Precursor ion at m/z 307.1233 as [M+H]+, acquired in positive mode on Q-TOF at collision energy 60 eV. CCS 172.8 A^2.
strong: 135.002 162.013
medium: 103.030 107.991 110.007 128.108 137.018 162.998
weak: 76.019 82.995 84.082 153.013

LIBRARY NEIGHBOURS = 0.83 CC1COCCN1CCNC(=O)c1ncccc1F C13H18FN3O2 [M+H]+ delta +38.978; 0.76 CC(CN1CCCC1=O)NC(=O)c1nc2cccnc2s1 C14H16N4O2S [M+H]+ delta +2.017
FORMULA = C14H18N4O2S
FRAGMENTS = 162.998 C7H3N2OS+; 162.013 C7H4N3S+; 137.018 C6H5N2S+; 135.002 C6H3N2S+; 128.108 C7H14NO+
SMILES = CC(CN1CCOCC1)NC(=O)c1nc2cccnc2s1
NAME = N-[1-(morpholin-4-yl)propan-2-yl]-[1,3]thiazolo[5,4-b]pyridine-2-carboxamide
